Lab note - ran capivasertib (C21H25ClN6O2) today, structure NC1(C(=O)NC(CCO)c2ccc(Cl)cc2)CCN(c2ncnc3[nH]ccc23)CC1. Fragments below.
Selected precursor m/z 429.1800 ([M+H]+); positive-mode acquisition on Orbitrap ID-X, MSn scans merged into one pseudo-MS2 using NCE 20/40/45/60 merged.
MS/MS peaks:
above 30% of base peak: 44.013 [CH2NO+],98.060 [C5H8NO+],118.040 [C6H4N3+],125.015 [C7H6Cl+],135.067 [C6H7N4+],139.031 [C8H8Cl+],215.093 [C11H11N4O+],429.181 [C21H26ClN6O2+]
5-30%: 55.054 [C4H7+],89.039 [C7H5+],95.049 [C6H7O+],103.054 [C8H7+]
